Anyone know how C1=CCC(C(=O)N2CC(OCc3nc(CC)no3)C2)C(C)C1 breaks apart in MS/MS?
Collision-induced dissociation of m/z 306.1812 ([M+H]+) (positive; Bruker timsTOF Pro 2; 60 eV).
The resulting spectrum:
(65.039 0.07) "C5H5+";(67.054 0.49) "C5H7+";(77.039 0.12) "C6H5+";(81.045 0.27) "C4H5N2+";(81.057 0.09) "C5H7N+"
(91.054 0.11) "C7H7+";(93.070 0.27) "C7H9+";(95.086 1.00) "C7H11+"
CCS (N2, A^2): 170.7
